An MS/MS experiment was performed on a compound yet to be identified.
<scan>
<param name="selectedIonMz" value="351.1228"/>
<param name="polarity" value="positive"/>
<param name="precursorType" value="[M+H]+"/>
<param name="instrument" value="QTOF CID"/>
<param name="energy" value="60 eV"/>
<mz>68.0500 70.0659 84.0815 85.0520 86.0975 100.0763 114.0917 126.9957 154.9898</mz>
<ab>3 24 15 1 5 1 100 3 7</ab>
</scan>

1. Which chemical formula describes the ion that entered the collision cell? C16H20ClN4O3+
2. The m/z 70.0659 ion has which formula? C4H8N+
3. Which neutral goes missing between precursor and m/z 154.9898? C9H16N4O
4. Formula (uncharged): C16H19ClN4O3
5. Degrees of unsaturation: 9
6. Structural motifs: amide; phenol; tertiary amine; benzene ring; morpholine; pyrazole; aryl chloride
7. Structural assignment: O=C(Nc1cnn(CCN2CCOCC2)c1)c1ccc(O)c(Cl)c1
